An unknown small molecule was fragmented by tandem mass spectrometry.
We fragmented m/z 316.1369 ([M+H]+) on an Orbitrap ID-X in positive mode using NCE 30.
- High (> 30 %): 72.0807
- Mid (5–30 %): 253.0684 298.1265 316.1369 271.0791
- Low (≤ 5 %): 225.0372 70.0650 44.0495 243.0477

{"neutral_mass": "315.1293", "neutral_losses": "H2O (water) to 298.1265", "formula": "C18H21NO2S", "smiles": "OC1Cc2ccccc2Sc2c(OCCN(C)C)cccc21", "name": "6-[2-(dimethylamino)ethoxy]-10,11-dihydrodibenzo[b,f]thiepin-10-ol"}
